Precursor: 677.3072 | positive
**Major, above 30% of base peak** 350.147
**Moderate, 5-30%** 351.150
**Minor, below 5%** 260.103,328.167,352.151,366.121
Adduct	[2M+Na]+
Formula	C18H21N3O3
Precursor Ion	C36H42N6NaO6+
Fragments	350.147 C18H21N3NaO3+
Smiles	Cc1cc(Oc2ncccn2)ccc1NC(=O)COC1CCCC1
Instrument	Bruker timsTOF Pro 2
Collision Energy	20/40/60 eV combined
Ccs	266.3
